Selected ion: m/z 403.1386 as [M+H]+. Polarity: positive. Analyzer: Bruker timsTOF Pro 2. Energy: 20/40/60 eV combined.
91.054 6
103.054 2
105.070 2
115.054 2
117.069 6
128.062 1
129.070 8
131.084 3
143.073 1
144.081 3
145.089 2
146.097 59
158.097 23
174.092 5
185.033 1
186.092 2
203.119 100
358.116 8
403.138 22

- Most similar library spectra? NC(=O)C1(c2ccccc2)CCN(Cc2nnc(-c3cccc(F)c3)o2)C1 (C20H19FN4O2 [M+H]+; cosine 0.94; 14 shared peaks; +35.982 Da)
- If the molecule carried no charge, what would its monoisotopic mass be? 402.1304
- Elemental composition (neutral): C20H17F3N4O2
- Which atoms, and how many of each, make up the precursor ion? C20H18F3N4O2+
- Which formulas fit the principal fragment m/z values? 358.116 C19H15F3N3O+; 131.084 C10H11+; 129.070 C10H9+; 117.069 C9H9+; 91.054 C7H7+
- What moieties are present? amide; tertiary amine; benzene ring; pyrrolidine; aryl fluoride
- Enter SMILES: NC(=O)C1(c2ccccc2)CCN(Cc2nc(-c3cc(F)c(F)c(F)c3)no2)C1
